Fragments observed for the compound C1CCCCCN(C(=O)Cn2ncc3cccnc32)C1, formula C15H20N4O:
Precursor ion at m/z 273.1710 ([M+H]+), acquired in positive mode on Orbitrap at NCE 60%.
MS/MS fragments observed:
BEGIN PEAKS
(55.054,4) C4H7+;
(58.065,4) C3H8N+;
(78.034,5) C5H4N+;
(95.049,2) C6H7O+;
(96.044,7) C5H6NO+;
(97.007,2);
(104.049,7);
(105.044,13);
(114.127,3) C7H16N+;
(126.127,3) C8H16N+;
(132.055,100) C7H6N3+
END PEAKS
